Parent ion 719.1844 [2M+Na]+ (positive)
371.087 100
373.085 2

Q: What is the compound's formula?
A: C17H20N2O2S2
Q: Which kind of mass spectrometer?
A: Bruker timsTOF Pro 2
Q: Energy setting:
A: 40 eV
Q: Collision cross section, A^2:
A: 259.1
